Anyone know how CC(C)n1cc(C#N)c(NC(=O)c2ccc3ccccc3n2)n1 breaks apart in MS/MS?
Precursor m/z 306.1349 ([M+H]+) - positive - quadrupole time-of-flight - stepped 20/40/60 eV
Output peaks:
  Peak m/z        int annotation
================================
   77.0386          2      C6H5+
  101.0390          7
  128.0500        100     C9H6N+
  156.0448         15   C10H6NO+
  288.1249          2  C17H14N5+
  306.1356         12 C17H16N5O+
Ion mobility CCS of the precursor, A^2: 174.9
